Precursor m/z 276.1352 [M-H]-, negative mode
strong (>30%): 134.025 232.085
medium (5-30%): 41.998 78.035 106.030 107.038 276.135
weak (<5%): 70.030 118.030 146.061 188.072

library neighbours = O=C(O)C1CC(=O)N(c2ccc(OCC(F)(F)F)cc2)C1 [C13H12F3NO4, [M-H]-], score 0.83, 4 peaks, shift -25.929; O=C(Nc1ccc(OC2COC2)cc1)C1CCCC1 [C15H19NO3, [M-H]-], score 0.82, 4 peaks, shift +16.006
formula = C14H19N3O3
rdbe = 7
groups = amide, lactam, primary amine, benzene ring
smiles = C(N)COc1ccc(NC(=O)C2CCC(=O)NC2)cc1
instrument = Orbitrap ID-X, MSn scans merged into one pseudo-MS2
collision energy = merged NCE 20/30/40/60
